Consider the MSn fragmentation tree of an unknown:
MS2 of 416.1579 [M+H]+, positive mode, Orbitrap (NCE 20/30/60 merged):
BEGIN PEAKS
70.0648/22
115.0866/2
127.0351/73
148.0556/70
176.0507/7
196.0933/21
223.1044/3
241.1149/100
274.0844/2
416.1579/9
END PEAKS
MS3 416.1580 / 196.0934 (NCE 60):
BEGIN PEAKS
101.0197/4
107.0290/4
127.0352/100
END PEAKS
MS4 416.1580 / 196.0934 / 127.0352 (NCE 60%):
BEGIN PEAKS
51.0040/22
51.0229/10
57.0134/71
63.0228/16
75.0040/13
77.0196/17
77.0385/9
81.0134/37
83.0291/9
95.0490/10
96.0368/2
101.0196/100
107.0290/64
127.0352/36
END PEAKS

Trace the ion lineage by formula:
C22H21F3N3O2+, minus C11H9FN2O2 gives C11H12F2N+, minus C4H7N gives C7H5F2+
{"formula": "C22H20F3N3O2", "smiles": "O=C(Cc1c[nH]c2ccc(F)cc12)NC1CCCN(Cc2ccc(F)cc2F)C1=O"}
